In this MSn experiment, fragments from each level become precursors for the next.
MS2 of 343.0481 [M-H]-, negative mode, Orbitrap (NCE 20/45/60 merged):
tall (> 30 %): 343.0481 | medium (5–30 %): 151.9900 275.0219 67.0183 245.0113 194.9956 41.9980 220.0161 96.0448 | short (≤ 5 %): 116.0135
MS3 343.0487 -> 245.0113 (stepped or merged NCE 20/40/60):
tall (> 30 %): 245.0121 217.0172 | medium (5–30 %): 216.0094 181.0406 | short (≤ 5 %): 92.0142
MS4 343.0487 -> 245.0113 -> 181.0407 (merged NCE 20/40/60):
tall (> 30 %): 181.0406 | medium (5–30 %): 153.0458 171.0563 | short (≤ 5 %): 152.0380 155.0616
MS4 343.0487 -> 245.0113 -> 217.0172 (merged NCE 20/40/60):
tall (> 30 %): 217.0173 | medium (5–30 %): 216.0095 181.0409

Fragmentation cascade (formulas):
C17H12ClN2O4- -(C5H6O2)-> C12H6ClN2O2- -(CHClO)-> C11H5N2O-
C17H12ClN2O4- -(C5H6O2)-> C12H6ClN2O2- -(CO)-> C11H6ClN2O-
formula: C17H13ClN2O4
smiles: C(NC(=O)c1cc(Cl)ccc1NC(=O)c1ccco1)c1ccco1
